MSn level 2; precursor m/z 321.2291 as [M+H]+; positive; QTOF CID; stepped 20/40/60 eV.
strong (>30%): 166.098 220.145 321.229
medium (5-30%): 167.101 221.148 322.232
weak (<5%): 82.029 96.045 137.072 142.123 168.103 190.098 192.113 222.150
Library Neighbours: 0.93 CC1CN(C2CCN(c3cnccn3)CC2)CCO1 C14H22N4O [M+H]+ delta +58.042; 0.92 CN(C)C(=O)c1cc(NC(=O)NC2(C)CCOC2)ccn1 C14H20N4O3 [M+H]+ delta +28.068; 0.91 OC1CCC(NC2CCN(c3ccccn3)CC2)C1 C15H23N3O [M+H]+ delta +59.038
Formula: C17H28N4O2
Fragments: 220.145 C12H18N3O+, 192.113 C10H14N3O+, 166.098 C8H12N3O+
Name: 4-[1-(6-methoxy-2,5-dimethylpyrimidin-4-yl)piperidin-4-yl]-2-methylmorpholine
Smiles: COc1nc(C)nc(N2CCC(N3CCOC(C)C3)CC2)c1C
